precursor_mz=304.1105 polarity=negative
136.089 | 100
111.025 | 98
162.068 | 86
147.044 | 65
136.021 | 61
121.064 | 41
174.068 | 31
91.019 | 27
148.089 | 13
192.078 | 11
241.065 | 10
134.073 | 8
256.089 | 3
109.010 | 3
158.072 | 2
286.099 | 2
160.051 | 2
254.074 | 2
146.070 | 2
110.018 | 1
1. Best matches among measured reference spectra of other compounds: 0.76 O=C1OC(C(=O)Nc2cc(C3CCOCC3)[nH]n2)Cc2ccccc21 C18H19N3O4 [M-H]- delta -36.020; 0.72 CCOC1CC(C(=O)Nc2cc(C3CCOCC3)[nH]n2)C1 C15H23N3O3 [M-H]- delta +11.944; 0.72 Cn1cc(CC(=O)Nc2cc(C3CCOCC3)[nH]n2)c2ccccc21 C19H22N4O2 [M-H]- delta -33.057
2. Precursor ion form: [M-H]-
3. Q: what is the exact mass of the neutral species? 305.1176
4. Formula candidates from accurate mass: C15H16FN3O3 (+0.7 ppm), C9H21ClFN3O5 (+7.9 ppm), C10H22F2NO5P (-8.5 ppm), C13H15F4N3O (+8.7 ppm); 41 CHNOPSFCl formulas within 10 ppm
5. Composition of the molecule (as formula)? C15H16FN3O3
6. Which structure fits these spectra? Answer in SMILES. O=C(Nc1cc(C2CCOCC2)[nH]n1)c1cc(F)ccc1O
7. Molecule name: 5-fluoro-2-hydroxy-N-[5-(oxan-4-yl)-1H-pyrazol-3-yl]benzamide
8. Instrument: Bruker timsTOF Pro 2
9. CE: 60 eV
10. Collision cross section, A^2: 172.4
